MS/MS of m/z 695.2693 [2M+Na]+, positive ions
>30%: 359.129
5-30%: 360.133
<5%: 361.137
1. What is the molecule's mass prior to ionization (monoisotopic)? 336.1398
2. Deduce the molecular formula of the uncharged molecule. C16H18F2N4O2
3. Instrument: Bruker timsTOF Pro 2
4. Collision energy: 40 eV
5. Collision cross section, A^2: 245.7
